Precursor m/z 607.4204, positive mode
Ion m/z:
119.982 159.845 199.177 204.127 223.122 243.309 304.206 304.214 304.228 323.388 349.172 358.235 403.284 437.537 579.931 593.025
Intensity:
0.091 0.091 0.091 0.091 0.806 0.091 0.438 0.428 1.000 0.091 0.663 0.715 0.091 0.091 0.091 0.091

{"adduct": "[2M+H]+", "neutral_mass": "303.2059", "formula": "C16H25N5O", "smiles": "O=C(Nc1cc2n(n1)CCNC2)C1NCCC2CCCCC21", "name": "N-{4H,5H,6H,7H-pyrazolo[1,5-a]pyrazin-2-yl}-decahydroisoquinoline-1-carboxamide", "instrument": "Bruker timsTOF Pro 2", "collision_energy": "40 eV", "ccs": "237.7"}
